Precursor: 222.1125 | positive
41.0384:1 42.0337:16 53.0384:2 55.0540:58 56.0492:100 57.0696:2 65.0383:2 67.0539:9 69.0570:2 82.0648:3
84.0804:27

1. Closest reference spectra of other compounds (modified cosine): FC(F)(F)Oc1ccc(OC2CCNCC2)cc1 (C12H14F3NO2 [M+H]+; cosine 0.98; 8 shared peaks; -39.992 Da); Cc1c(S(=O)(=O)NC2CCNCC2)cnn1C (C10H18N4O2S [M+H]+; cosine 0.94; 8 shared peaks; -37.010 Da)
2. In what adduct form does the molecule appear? [M+H]+
3. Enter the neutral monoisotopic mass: 221.1052
4. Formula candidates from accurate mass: C12H15NO3 (+0.1 ppm), C10H17F2NS (+1.1 ppm), C7H16ClN5O (+4.0 ppm), C6H16N5O2P (+4.8 ppm)
5. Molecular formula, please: C12H15NO3
6. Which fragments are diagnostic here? 84.0804 = tetrahydropyridinium (piperidine type); 57.0696 = butyl cation
7. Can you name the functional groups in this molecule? carboxylic acid, secondary amine, benzene ring, piperidine
8. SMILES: O=C(O)c1ccc(OC2CCNCC2)cc1
9. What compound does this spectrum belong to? 4-(4-piperidinyloxy)benzoic acid
10. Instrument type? Orbitrap ID-X
11. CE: NCE 60%
